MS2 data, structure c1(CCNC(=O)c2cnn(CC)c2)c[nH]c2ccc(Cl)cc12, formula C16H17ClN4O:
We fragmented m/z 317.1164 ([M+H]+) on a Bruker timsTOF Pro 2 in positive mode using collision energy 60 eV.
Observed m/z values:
95.025 100
115.055 6
116.062 3
117.057 4
123.056 20
142.066 7
143.074 48
178.043 3
